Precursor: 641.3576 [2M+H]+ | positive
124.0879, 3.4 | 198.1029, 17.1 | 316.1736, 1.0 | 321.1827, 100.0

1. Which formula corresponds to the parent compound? C18H20N6
2. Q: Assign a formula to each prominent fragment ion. 321.1827 C18H21N6+, 198.1029 C12H12N3+, 124.0879 C6H10N3+
3. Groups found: benzene ring, pyrimidine
4. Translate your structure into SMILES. C(C)(C)c1nnc2n1CCN(c1ccnc(-c3ccccc3)n1)C2
5. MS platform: Bruker timsTOF Pro 2
6. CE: 20/40/60 eV combined
7. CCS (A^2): 242.5
